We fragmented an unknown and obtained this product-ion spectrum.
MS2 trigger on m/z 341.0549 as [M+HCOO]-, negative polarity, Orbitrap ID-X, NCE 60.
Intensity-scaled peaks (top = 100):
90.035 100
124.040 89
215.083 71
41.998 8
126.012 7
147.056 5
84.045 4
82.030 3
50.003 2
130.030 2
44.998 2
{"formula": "C13H13ClN2O4", "smiles": "O=C(CNC(=O)C1CC1)Nc1ccc(Cl)c(C(=O)O)c1"}
